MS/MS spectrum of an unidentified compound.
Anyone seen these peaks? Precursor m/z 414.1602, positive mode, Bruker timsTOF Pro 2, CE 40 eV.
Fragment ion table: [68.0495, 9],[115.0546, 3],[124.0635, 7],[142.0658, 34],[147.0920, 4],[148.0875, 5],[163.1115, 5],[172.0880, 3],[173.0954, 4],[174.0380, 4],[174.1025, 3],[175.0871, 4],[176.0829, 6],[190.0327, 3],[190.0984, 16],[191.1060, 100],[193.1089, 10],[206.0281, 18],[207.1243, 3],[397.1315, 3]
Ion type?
[M+H]+
Neutral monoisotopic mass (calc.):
413.1522
Any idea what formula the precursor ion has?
C20H24N5O3S+
Which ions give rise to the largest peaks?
206.0281 C10H8NO2S+; 190.0984 C10H12N3O+; 142.0658 C10H8N+
The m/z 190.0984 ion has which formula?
C10H12N3O+
Which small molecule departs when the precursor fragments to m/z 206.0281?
C10H16N4O
Anyone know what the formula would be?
C20H23N5O3S
Rings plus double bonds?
12
What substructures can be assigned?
amide, sulfonamide, benzene ring, pyridine, piperidine, pyrazole
Report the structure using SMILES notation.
Cc1cnc2c(S(=O)(=O)N3CCCC(c4nn(C)cc4C(N)=O)C3)cccc2c1
